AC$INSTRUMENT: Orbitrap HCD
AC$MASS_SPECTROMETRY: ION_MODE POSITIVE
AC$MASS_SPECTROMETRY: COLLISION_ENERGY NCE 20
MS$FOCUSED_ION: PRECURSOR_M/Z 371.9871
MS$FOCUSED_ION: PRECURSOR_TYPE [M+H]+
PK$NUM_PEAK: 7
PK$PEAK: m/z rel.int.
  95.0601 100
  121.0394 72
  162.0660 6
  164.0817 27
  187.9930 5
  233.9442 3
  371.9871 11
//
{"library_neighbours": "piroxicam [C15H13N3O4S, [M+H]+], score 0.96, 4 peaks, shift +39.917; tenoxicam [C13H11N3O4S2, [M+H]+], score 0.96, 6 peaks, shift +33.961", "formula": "C13H10ClN3O4S2", "fragments": "187.9930 C7H7ClNOS+; 164.0817 C8H10N3O+; 162.0660 C8H8N3O+; 121.0394 C6H5N2O+; 95.0601 C5H7N2+", "smiles": "C(=O)(Nc1ccccn1)C1=C(O)c2sc(Cl)cc2S(=O)(=O)N1C", "name": "Lornoxicam"}
